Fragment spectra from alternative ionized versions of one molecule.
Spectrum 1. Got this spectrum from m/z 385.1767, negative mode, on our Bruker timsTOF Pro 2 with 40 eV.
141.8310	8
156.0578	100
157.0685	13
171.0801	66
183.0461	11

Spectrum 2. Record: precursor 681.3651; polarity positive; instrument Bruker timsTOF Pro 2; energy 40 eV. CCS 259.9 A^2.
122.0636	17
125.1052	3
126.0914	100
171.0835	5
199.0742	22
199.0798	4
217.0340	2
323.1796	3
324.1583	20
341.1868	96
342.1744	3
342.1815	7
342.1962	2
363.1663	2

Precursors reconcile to 340.1785 from 385.1767 as [M+HCOO]-, 340.1789 from 681.3651 as [2M+H]+.
Formula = C20H24N2O3
Fragments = from the [2M+H]+ precursor, 341.1868 C20H25N2O3+, 324.1583 C20H22NO3+, 199.0742 C13H11O2+, 126.0914 C7H12NO+
Smiles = COc1ccc2cccc(CC(=O)NC3CCCC(C(N)=O)C3)c2c1
